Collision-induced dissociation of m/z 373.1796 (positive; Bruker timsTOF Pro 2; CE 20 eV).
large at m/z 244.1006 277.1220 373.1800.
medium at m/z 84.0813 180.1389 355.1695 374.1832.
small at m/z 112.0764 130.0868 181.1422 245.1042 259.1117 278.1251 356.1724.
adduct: [M+H]+
candidate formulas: C17H28N2O5S (+1.2 ppm), C16H30ClFO6 (+2.2 ppm), C19H30Cl2N2O (-3.2 ppm); 80 CHNOPSFCl formulas within 10 ppm
formula: C17H28N2O5S
neutral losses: H2O (water) to 355.1695
diagnostic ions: 84.0813 = tetrahydropyridinium (piperidine type)
name: 1-[(1-cyclopentanecarbonylpiperidin-3-yl)sulfonyl]piperidine-3-carboxylic acid
smiles: O=C(O)C1CCCN(S(=O)(=O)C2CCCN(C(=O)C3CCCC3)C2)C1
